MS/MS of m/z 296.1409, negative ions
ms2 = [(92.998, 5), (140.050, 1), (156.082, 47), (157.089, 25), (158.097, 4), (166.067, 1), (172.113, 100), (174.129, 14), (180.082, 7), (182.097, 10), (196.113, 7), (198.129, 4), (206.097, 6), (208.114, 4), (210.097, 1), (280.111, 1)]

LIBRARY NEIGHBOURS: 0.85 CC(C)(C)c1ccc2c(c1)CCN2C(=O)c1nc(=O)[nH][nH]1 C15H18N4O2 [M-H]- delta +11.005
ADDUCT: [M-H]-
FORMULA: C17H19N3O2
PRECURSOR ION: C17H18N3O2-
FRAGMENTS: 172.113 C12H14N-, 157.089 C11H11N-, 156.082 C11H10N-
GROUPS: amide; benzene ring
SMILES: CC(C)(C)c1ccc2c(c1)CCN2C(=O)c1ccc(=O)[nH]n1
INSTRUMENT: Bruker timsTOF Pro 2
COLLISION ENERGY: 60 eV
CCS: 183.3
